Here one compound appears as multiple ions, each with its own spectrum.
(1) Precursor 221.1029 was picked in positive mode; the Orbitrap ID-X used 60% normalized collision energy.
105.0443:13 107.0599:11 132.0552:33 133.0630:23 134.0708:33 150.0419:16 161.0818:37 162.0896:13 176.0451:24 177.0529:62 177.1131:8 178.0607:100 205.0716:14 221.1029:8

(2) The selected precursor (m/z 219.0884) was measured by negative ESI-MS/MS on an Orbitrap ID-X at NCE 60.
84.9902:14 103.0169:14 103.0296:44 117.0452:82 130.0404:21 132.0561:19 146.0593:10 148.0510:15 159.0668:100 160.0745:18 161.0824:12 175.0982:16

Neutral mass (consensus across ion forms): 220.0956 from 221.1029 as [M+H]+; 220.0957 from 219.0884 as [M-H]-
Empirical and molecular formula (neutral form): C10H12N4O2. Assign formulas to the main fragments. from the [M-H]- precursor, 160.0745 C8H8N4-, 159.0668 C8H7N4-, 132.0561 C7H6N3-, 130.0404 C7H4N3-, 117.0452 C7H5N2-. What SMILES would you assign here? CN(C)c1ncnc2c1cc(C(=O)O)n2C.
